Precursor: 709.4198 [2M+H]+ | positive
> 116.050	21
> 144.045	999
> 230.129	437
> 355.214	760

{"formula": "C20H26N4O2", "fragments": "355.214 C20H27N4O2+, 230.129 C13H16N3O+, 144.045 C9H6NO+", "smiles": "O=C(NC1CCCCC1)N1CCN(C(=O)c2ccc3[nH]ccc3c2)CC1", "instrument": "Bruker timsTOF Pro 2", "collision_energy": "stepped 20/40/60 eV", "ccs": "276.1"}
